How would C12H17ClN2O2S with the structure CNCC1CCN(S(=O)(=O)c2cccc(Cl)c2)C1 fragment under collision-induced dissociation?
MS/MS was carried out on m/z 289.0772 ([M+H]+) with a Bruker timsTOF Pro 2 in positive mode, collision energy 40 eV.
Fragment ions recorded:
up to 5% at m/z 68.050 [C4H6N+]; 75.023 [C6H3+]; 83.073 [C5H9N+]; 96.081 [C6H10N+]; 203.989 [C7H7ClNO2S+]; 258.035 [C11H13ClNO2S+].
5 to 30% at m/z 82.065 [C5H8N+]; 139.006.
over 30% at m/z 111.000 [C6H4Cl+]; 174.962 [C6H4ClO2S+].
Collision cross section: 163.3
